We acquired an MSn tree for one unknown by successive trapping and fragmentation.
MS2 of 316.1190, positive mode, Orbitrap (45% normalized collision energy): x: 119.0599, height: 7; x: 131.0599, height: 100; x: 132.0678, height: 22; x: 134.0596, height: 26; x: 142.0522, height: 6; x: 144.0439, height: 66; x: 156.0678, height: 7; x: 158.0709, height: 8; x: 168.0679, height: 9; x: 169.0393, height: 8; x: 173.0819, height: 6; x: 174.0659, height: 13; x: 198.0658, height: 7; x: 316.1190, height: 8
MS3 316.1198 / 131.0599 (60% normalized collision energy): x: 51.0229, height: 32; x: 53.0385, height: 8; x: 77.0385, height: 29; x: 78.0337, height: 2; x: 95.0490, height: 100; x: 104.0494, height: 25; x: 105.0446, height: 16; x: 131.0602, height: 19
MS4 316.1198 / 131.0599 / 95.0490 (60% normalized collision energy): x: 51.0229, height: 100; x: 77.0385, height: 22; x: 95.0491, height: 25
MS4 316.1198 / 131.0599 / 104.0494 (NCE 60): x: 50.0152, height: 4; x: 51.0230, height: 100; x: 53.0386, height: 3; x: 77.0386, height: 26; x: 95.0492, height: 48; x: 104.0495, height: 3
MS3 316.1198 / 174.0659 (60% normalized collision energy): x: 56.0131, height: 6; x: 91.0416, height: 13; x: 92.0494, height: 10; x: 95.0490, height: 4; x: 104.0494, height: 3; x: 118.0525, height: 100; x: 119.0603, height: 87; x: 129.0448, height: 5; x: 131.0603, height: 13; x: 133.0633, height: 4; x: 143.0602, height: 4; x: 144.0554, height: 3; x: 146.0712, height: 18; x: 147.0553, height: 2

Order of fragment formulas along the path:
C18H14N5O+, minus C10H7N3O gives C8H7N2+, minus CHN gives C7H6N+
1. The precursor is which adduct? [M+H]+
2. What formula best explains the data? C18H13N5O
3. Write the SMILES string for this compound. n1(Cc2noc(-c3cccc4cc[nH]c34)n2)cnc2ccccc21
